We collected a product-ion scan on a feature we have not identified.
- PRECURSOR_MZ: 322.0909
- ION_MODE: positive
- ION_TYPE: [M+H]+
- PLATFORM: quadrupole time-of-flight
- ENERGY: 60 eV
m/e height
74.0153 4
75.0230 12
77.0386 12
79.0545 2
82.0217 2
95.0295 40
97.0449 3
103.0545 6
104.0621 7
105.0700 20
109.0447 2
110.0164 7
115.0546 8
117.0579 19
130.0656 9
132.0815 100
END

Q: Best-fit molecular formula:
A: C16H16FNO3S
Q: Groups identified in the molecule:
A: methoxy; sulfonamide; benzene ring; aryl fluoride
Q: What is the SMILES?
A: COc1ccc(F)cc1S(=O)(=O)N1CCc2ccccc2C1
Q: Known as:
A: 2-(5-fluoro-2-methoxybenzenesulfonyl)-1,2,3,4-tetrahydroisoquinoline
